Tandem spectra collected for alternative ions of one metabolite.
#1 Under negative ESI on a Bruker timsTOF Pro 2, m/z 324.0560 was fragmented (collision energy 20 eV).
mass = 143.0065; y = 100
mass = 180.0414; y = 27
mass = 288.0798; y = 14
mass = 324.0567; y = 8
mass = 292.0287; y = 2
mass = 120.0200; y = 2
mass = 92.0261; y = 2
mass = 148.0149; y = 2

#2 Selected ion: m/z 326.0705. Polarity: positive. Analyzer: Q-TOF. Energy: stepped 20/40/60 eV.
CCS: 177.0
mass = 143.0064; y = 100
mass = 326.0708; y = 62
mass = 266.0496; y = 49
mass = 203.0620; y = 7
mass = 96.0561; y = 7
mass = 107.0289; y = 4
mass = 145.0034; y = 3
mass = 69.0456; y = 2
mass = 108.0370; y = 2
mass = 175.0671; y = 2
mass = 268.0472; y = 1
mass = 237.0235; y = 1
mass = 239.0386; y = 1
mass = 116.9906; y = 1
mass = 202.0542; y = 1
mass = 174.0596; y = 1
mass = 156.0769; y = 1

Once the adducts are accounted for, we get 325.0633 from 324.0560 as [M-H]-, 325.0632 from 326.0705 as [M+H]+.
formula	C14H13ClFN3O3
fragments	from the [M+H]+ precursor, 266.0496 C12H10ClFN3O+, 143.0064 C7H5ClF+, 107.0289 C7H4F+, 96.0561 C4H6N3+
smiles	COC(=O)Cn1cc(NC(=O)Cc2ccc(F)cc2Cl)cn1
